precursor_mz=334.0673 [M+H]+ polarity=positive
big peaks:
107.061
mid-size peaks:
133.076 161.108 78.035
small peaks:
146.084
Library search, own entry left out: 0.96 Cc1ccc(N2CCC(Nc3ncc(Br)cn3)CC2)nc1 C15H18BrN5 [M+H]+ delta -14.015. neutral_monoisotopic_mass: 333.0589. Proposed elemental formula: C14H16BrN5. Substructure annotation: pyridine; piperidine; pyrimidine; aryl bromide. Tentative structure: Brc1cnc(NC2CCN(c3ccccn3)CC2)nc1. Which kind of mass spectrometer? Bruker timsTOF Pro 2. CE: 40 eV. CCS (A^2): 175.5.
